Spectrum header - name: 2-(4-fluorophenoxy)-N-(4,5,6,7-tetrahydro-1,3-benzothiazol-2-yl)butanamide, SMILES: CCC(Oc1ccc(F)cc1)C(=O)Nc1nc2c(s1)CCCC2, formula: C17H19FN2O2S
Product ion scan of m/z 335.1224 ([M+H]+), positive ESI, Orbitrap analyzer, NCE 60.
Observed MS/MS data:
strong (>30%): 181.0429 195.0950 154.0556
medium (5-30%): 155.0634 209.0744 125.0394 126.0243 167.0633 79.0537 153.0112
weak (<5%): 111.0234
